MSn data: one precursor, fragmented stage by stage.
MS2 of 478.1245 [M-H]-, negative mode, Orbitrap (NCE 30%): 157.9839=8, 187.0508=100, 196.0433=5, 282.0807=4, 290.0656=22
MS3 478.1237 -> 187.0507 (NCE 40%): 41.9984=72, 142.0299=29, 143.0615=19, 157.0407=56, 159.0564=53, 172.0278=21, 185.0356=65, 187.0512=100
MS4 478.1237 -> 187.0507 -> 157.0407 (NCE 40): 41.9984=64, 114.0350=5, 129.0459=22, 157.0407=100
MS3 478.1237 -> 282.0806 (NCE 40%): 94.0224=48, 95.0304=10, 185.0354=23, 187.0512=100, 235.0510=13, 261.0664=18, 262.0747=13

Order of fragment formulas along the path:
C25H21FN3O4S- -(C15H14FNO2S)-> C10H7N2O2- -(CH2O)-> C9H5N2O-
Which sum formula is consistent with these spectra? C25H22FN3O4S
Structure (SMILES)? CC1Cc2ccccc2N1S(=O)(=O)c1ccc(F)c(C(=O)Nc2ccc3c(c2)CCC(=O)N3)c1
